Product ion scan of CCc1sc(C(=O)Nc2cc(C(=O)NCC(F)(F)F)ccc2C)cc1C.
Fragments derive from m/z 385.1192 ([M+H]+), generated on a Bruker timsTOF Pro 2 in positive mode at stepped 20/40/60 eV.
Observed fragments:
91.055: 8%; 99.027: 8%; 110.019: 8%; 127.059: 12%; 138.014: 8%; 153.038: 100%; 155.034: 6%; 286.090: 44%; 385.120: 36%
Collision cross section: 197.0
